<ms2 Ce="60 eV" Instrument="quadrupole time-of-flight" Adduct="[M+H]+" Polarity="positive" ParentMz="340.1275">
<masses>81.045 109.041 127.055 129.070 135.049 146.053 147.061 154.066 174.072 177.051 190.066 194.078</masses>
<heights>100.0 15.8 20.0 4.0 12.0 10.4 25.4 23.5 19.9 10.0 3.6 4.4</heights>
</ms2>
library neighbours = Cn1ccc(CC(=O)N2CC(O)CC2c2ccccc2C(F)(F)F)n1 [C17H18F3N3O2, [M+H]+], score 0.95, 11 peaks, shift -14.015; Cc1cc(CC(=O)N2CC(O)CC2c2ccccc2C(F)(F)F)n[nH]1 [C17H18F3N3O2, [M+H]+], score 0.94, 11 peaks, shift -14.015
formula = C16H16F3N3O2
groups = amide, alcohol, benzene ring, pyrrolidine, pyrazole, trifluoromethyl
smiles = O=C(Cc1ccn[nH]1)N1CC(O)CC1c1ccccc1C(F)(F)F
